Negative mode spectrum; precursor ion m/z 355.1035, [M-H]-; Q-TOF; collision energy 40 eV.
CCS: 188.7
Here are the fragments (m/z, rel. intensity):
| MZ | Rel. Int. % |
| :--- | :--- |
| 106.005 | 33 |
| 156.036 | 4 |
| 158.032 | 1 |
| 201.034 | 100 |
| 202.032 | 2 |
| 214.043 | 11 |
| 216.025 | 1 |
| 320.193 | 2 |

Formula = C18H17FN4OS
Fragments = 214.043 C11H8N3S-, 106.005 C4N3O-
Smiles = CN(C)C(CNc1oc(-c2ccccc2F)nc1C#N)c1cccs1
